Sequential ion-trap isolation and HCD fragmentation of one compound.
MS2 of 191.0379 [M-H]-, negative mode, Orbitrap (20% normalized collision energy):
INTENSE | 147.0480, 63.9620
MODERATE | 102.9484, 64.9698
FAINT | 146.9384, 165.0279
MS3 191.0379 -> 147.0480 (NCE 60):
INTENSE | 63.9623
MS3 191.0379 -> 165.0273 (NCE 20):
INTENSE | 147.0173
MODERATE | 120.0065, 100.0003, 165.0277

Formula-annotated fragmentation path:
C7H11O4S- -(CO2)-> C6H11O2S-
Identify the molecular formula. C7H12O4S. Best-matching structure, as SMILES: O=C(O)C1CCCCCS1(=O)=O.
